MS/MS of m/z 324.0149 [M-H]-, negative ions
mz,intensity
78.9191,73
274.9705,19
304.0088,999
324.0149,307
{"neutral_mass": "325.0226", "formula": "C13H13BrFN3O", "fragments": "304.0088 C13H11BrN3O-; 78.9191 Br-", "neutral_losses": "FH (hydrogen fluoride) to 304.0088", "smiles": "CCc1nccn1CC(=O)Nc1ccc(Br)cc1F", "instrument": "Bruker timsTOF Pro 2", "collision_energy": "20 eV", "ccs": "175.3"}
